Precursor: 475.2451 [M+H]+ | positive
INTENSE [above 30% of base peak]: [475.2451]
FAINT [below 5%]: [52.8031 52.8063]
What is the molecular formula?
C26H30N6O3
MS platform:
Orbitrap ID-X
Which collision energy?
NCE 20
